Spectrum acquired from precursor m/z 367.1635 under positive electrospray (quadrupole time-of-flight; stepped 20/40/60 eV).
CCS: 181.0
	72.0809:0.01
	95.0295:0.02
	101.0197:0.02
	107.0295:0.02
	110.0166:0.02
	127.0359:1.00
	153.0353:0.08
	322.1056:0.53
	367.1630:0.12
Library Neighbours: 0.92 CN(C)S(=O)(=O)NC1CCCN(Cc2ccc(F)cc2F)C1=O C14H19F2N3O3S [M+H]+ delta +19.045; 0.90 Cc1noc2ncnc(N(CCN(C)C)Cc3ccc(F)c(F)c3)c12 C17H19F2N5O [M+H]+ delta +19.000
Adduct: [M+H]+
Neutral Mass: 366.1555
Formula: C19H21F3N2O2
Fragments: 322.1056 C17H15F3NO2+, 153.0353 C8H6FO2+, 127.0359 C7H5F2+
Neutral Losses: C2H7N (dimethylamine or ethylamine) to 322.1056
Groups: amide, methoxy, tertiary amine, benzene ring, aryl fluoride
Smiles: c1cc(OC)c(C(=O)N(CCN(C)C)Cc2ccc(F)cc2F)cc1F
